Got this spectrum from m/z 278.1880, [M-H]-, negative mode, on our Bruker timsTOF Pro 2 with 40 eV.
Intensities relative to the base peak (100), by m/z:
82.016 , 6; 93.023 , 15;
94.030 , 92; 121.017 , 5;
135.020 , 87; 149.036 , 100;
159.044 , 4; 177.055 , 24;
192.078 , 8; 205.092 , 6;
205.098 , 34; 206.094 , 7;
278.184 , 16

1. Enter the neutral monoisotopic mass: 279.1947
2. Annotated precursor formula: C15H24N3O2-
3. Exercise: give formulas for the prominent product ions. 206.094 C10H12N3O2-; 205.098 C11H13N2O2-; 192.078 C9H10N3O2-; 149.036 C7H5N2O2-; 135.020 C6H3N2O2-; 121.017 C6H3NO2-; 94.030 C5H4NO-; 93.023 C5H3NO-
4. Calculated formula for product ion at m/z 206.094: C10H12N3O2-
5. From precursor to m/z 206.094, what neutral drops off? C5H12
6. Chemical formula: C15H25N3O2
7. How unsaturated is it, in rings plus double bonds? 5
8. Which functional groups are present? amide, phenol, tertiary amine, pyridine
9. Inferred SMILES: CCC(CC)C(CNC(=O)c1ccc(O)nc1)N(C)C
